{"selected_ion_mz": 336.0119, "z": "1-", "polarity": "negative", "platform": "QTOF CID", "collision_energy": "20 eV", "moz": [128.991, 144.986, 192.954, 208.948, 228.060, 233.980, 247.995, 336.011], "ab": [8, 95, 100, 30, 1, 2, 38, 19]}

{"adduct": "[M-H]-", "formula": "C12H13ClFNO5S", "smiles": "CC1OCCN(S(=O)(=O)c2ccc(F)c(Cl)c2)C1C(=O)O"}
